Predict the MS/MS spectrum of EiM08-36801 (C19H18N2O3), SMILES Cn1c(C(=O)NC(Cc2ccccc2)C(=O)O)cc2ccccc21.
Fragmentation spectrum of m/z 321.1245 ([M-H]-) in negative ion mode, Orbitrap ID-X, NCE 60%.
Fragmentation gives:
# peak_mz, Abundance, Annotation
41.9979, 27, CNO-
91.0545, 13, C7H7-
116.0496, 13, C8H6N-
118.0651, 2, C8H8N-
128.0495, 9, C9H6N-
130.0651, 100, C9H8N-
174.0547, 7, C10H8NO2-
